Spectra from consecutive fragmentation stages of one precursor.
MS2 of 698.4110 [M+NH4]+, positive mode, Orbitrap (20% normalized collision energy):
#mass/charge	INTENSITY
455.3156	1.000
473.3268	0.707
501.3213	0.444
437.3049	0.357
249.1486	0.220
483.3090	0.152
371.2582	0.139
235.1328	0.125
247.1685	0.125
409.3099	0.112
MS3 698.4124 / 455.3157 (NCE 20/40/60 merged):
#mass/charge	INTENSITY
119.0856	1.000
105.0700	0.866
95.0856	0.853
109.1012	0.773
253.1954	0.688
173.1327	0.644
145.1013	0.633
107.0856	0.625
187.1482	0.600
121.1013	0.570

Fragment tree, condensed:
C36H60NO12+, minus C7H17NO8 gives C29H43O4+
Candidate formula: C36H56O12
Propose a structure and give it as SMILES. CC1(C)CCC2(C(=O)OC3OC(CO)C(O)C(O)C3O)CCC3(C)C(=CCC4C5(C)CC(O)C(O)C(C)(C(=O)O)C5CCC43C)C2C1O
Identify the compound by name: Bartogenic acid 28-O-b-D-glucopyranosyl
